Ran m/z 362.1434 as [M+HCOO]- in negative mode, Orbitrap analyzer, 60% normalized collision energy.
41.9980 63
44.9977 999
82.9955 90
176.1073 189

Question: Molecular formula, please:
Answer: C18H23NO2S
Question: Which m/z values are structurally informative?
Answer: 41.9980 = cyanate
Question: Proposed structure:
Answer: CC(C)(C)c1ccc(C(=O)NCCC(O)c2cccs2)cc1
